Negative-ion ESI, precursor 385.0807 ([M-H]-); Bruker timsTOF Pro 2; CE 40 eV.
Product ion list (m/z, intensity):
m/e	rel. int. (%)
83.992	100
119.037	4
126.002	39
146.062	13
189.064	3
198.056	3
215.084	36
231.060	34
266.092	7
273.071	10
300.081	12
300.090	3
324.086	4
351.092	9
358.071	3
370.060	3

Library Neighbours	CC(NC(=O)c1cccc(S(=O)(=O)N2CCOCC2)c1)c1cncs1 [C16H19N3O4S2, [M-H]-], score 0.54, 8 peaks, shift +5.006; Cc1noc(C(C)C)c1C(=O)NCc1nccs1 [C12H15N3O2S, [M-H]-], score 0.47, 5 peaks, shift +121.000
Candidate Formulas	C18H18N4O2S2 (+2.2 ppm), C9H22Cl2F2N6O2S (+2.5 ppm), C20H19ClN2O2S (+6.2 ppm), C28H12F2 (-7.1 ppm), C15H19F5N2S2 (-7.8 ppm); 183 CHNOPSFCl formulas within 10 ppm
Formula	C18H18N4O2S2
Groups	amide, benzene ring, thiazole
Smiles	c1ncc(C(C)NC(=O)c2ccc(C(=O)NC(C)c3cncs3)cc2)s1
Name	N1,N4-bis[(1S)-1-(1,3-thiazol-5-yl)ethyl]benzene-1,4-dicarboxamide
